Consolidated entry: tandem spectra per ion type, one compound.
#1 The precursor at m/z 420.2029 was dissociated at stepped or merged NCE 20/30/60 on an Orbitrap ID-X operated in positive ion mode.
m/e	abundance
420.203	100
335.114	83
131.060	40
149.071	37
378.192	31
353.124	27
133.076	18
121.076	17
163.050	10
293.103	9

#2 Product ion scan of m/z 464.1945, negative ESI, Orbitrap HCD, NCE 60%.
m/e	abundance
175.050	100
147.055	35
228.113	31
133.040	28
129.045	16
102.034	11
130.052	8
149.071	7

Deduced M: 419.1956 from 420.2029 as [M+H]+; 419.1963 from 464.1945 as [M+HCOO]-.
{"formula": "C23H25N5O3", "fragments": "from the [M+H]+ precursor, 378.192 C21H24N5O2+, 335.114 C18H15N4O3+, 149.071 C8H9N2O+, 133.076 C8H9N2+, 131.060 C8H7N2+", "smiles": "c1cc(NC(C)=O)ccc1NC(=O)Cn1nc(C(=O)N2CCCCC2)c2ccccc21", "name": "N-(4-ACETAMIDOPHENYL)-2-[3-(PIPERIDINE-1-CARBONYL)-1H-INDAZOL-1-YL]ACETAMIDE"}
